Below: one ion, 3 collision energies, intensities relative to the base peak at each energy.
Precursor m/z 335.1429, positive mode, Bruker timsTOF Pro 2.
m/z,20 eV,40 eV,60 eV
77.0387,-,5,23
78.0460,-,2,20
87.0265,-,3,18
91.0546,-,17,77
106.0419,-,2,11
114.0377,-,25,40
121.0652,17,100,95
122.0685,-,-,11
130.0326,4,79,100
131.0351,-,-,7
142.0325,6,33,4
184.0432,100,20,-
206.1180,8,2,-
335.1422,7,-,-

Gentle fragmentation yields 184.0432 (C8H10NO2S+) as the main ion, while stronger fragmentation makes 130.0326 (C5H8NOS+) the main ion.
Q: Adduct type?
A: [M+H]+
Q: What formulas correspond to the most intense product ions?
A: 184.0432 C8H10NO2S+, 142.0325 C6H8NOS+, 130.0326 C5H8NOS+, 121.0652 C8H9O+, 114.0377 C5H8NS+, 106.0419 C7H6O+, 91.0546 C7H7+, 78.0460 C6H6+
Q: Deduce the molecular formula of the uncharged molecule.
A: C17H22N2O3S
Q: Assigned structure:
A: COc1cccc(CN(C)C(=O)CCn2c(C)c(C)sc2=O)c1
Q: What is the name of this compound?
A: 3-(4,5-dimethyl-2-oxo-2,3-dihydro-1,3-thiazol-3-yl)-N-[(3-methoxyphenyl)methyl]-N-methylpropanamide
